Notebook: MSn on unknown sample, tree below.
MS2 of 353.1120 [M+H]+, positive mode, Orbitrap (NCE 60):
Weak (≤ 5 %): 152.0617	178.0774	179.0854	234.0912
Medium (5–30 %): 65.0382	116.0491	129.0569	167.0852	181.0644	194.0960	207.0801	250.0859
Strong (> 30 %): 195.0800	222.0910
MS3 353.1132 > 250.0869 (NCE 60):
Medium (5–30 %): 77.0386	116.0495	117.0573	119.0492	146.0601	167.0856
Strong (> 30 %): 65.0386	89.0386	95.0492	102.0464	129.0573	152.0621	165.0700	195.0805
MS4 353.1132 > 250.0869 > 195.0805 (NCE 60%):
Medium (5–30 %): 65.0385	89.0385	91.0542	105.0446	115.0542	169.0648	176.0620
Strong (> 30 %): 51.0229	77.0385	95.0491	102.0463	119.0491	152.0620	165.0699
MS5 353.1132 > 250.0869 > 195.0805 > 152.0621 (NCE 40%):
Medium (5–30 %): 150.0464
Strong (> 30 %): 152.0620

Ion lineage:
C19H17N2O5+ -(C3H5NO3)-> C16H12NO2+ -(C2HNO)-> C14H11O+ -(C2H3O)-> C12H8+
Formula	C19H16N2O5
Class	Carboxylic acids and derivatives / Amino acids, peptides, and analogues
Smiles	Cc1nc(C(=O)NCC(=O)O)c(O)c2ccc(Oc3ccccc3)cc12
Name	Roxadustat
